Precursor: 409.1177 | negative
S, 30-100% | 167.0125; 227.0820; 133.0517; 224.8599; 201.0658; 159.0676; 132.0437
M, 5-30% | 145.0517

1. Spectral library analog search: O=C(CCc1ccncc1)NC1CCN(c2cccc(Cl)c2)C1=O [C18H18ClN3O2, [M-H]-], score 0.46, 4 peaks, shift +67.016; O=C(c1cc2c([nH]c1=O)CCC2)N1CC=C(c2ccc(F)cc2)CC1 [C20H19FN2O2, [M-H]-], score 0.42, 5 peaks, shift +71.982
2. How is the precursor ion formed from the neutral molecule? [M-H]-
3. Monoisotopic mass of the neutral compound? 410.1258
4. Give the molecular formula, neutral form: C20H19ClN6O2
5. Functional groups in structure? ester; methoxy; benzene ring; piperidine; imidazole; pyrimidine; aryl chloride
6. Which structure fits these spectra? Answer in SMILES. O(C)C(=O)c1ccc2nc(C3CCN(c4ncnc5[nH]cc(Cl)c45)CC3)[nH]c2c1
7. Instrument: Orbitrap ID-X
8. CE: NCE 60
